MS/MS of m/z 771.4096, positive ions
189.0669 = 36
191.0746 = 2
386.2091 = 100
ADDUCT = [2M+H]+
FORMULA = C21H27N3O4
SMILES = Cc1ccc(-c2nn(C)cc2C(=O)N2CCC3CC(CC(=O)O)CCC3C2)o1
NAME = 2-{2-[1-methyl-3-(5-methylfuran-2-yl)-1H-pyrazole-4-carbonyl]-decahydroisoquinolin-6-yl}acetic acid
INSTRUMENT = Bruker timsTOF Pro 2
COLLISION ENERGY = 40 eV
CCS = 283.9
